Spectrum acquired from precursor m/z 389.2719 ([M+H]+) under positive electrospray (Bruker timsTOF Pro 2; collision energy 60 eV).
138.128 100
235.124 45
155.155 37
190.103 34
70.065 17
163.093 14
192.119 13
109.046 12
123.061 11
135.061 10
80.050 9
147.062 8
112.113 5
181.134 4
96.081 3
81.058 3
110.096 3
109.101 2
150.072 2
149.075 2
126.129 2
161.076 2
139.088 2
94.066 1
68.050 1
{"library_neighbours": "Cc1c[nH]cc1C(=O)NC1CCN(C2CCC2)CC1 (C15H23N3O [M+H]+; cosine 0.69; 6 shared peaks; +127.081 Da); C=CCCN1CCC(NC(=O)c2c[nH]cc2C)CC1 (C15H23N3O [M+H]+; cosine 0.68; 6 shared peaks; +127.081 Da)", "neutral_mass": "388.2638", "candidate_formulas": "C22H33FN4O (+2.0 ppm), C20H38FN2O2P (-2.2 ppm), C15H30F2N10 (+6.0 ppm), C19H37FN4OS (-6.7 ppm); 25 CHNOPSFCl formulas within 10 ppm", "formula": "C22H33FN4O", "smiles": "C(NC(=O)N1CCC2(CCNCC2)CC1)C1CNCCC1c1ccc(F)cc1"}
